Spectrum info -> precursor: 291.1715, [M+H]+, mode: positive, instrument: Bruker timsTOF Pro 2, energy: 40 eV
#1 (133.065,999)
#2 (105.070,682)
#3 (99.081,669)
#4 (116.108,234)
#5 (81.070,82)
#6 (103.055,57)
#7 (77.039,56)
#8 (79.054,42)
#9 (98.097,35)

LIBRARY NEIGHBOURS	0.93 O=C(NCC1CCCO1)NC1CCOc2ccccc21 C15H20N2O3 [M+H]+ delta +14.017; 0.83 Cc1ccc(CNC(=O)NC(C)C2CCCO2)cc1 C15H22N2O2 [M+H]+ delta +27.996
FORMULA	C16H22N2O3
DIAGNOSTIC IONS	77.039 = phenyl
RDBE	7
GROUPS	urea; benzene ring
SMILES	CC(NC(=O)NC1CCOc2ccccc21)C1CCCO1
NAME	1-(3,4-dihydro-2H-1-benzopyran-4-yl)-3-[1-(oxolan-2-yl)ethyl]urea
